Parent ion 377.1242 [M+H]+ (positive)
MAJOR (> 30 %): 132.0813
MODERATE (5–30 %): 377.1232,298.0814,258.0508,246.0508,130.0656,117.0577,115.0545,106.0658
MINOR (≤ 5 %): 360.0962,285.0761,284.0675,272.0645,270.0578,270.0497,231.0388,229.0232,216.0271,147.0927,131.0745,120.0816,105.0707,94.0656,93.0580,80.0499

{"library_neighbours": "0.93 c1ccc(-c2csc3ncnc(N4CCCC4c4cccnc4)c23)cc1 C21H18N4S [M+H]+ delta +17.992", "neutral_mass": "376.1158", "formula": "C21H17FN4S", "smiles": "Fc1ccc(-c2csc3ncnc(N4CCCC4c4cccnc4)c23)cc1", "instrument": "Bruker timsTOF Pro 2", "collision_energy": "40 eV", "ccs": "251.1"}
